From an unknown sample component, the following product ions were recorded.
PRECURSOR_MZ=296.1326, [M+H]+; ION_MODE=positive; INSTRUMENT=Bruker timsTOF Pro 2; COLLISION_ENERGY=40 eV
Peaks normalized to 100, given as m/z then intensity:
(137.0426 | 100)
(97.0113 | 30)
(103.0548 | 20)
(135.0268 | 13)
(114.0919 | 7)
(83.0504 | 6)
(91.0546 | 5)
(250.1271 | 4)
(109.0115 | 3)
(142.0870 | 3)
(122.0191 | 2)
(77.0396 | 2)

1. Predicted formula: C15H21NO3S
2. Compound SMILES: CC(C)(CC(=O)O)CC(=O)N1CCCC1c1ccsc1
